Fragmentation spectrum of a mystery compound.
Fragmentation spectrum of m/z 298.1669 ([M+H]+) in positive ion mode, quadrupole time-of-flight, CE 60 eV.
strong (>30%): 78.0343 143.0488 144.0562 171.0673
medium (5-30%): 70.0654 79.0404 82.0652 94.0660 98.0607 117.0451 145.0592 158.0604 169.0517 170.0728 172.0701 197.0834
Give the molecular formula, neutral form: C16H19N5O
Structure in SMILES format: c1ccn2c(C#N)c(NCC3CN(C4CC4)CCO3)nc2c1
